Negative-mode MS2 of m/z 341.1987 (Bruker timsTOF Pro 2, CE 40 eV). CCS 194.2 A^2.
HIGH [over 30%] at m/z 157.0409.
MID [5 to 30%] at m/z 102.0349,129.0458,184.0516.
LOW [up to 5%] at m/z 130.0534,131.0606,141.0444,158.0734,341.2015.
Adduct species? [M-H]-. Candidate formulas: C19H26N4O2 (+1.2 ppm), C15H31FO7 (+1.7 ppm), C18H30O6 (+5.1 ppm), C15H32ClFN2O3 (-7.5 ppm); 33 CHNOPSFCl formulas within 10 ppm. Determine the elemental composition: C19H26N4O2. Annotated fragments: 184.0516 C10H6N3O-, 158.0734 C9H8N3-. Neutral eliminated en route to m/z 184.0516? C9H19NO. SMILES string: C1(OCCC)CCCN(C(=O)Nc2cnn(-c3ccccc3)c2)CC1.
